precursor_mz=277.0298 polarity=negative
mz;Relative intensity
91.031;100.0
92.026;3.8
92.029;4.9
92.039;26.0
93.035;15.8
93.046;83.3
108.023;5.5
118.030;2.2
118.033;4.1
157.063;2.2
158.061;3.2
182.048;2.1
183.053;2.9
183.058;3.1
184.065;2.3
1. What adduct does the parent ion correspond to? [M-H]-
2. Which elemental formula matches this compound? C12H10N2O4S
3. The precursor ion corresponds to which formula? C12H9N2O4S-
4. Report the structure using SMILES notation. O=S(=O)(Nc1cccnc1)c1ccc2c(c1)OCO2
5. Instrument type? Bruker timsTOF Pro 2
6. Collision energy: 60 eV
7. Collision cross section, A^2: 158.9
